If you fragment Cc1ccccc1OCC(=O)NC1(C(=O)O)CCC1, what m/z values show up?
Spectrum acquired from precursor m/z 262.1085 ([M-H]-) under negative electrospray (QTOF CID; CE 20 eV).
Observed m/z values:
[107.0497,100] (C7H7O-)
[114.0556,24] (C5H8NO2-)
[119.0498,3] (C8H7O-)
[124.0400,64] (C6H6NO2-)
[126.0191,18] (C5H4NO3-)
[132.0816,6] (C9H10N-)
[147.0450,8] (C9H7O2-)
[154.0510,25] (C7H8NO3-)
[190.0860,2] (C11H12NO2-)
[234.0773,3] (C12H12NO4-)
[262.1082,61] (C14H16NO4-)
Collision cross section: 165.6
